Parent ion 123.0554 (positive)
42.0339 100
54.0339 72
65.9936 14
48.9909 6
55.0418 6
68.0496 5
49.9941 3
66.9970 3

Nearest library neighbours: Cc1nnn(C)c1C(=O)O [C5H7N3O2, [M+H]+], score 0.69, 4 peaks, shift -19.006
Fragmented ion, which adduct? [M+H-H2O]+
Possible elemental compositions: C6H8N2O2 (+0.8 ppm)
Which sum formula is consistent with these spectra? C6H8N2O2
Assigned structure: Cc1cn(C)nc1C(=O)O
MS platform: Orbitrap ID-X
Collision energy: 60% (normalized)
